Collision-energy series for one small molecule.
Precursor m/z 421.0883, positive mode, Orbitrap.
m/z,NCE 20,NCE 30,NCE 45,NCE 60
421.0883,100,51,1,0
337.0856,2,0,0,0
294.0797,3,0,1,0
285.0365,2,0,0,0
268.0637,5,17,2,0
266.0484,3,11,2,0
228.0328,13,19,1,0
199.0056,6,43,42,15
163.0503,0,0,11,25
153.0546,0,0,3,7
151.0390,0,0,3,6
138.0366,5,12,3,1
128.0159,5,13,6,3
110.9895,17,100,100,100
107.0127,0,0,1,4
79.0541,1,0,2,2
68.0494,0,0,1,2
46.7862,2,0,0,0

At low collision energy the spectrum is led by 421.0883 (C19H21N2O5S2+); at high energy, 110.9895 (C5H3OS+) takes over.
- What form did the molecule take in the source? [M+H]+
- Proposed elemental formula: C19H20N2O5S2
- Elucidated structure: O1CCOc2cc(S(=O)(=O)N3CC4CC3CC4NC(=O)c3cccs3)ccc21
